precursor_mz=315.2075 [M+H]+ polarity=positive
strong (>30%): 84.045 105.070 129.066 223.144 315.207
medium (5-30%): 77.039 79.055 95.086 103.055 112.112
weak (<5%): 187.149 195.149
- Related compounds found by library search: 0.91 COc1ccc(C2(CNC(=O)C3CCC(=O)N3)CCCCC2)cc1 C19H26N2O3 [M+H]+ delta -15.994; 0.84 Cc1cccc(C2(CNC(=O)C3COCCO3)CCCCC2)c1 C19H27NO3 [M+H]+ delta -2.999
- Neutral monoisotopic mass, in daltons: 314.1994
- Best-fit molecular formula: C19H26N2O2
- Substructure-indicative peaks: 77.039 = phenyl
- Which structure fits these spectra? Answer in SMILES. C1(C(=O)NCC2(c3ccccc3C)CCCCC2)CCC(=O)N1
- MS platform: Bruker timsTOF Pro 2
- Collision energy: stepped 20/40/60 eV
- Collision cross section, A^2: 172.8
